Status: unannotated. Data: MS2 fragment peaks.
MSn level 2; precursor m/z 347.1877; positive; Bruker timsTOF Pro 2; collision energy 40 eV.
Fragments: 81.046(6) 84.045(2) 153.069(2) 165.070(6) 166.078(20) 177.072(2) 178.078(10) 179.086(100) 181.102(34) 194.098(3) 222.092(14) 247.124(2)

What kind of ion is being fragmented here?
[M+H]+
Molecular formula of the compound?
C21H22N4O
Elucidated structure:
O=C(NCc1ccccc1-c1ccc(Cn2ccnc2)cc1)N1CCC1
Library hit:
N-({4'-[(1H-imidazol-1-yl)methyl]-[1,1'-biphenyl]-2-yl}methyl)azetidine-1-carboxamide
